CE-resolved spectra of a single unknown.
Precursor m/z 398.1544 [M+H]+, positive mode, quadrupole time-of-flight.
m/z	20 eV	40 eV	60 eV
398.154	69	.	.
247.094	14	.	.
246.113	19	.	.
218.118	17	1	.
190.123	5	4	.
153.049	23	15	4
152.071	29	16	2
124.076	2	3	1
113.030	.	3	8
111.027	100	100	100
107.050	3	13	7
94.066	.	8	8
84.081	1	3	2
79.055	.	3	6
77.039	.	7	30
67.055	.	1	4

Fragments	247.094 C12H13N3O3+, 218.118 C13H16NO2+, 153.049 C7H9N2S+, 152.071 C8H10NO2+, 111.027 C6H7S+, 107.050 C7H7O+, 77.039 C6H5+
Formula	C21H23N3O3S
Smiles	Cc1ccc(Cc2noc(C3CCCN(C(=O)COc4ccccc4)C3)n2)s1
Name	1-(3-{3-[(5-methylthiophen-2-yl)methyl]-1,2,4-oxadiazol-5-yl}piperidin-1-yl)-2-phenoxyethan-1-one
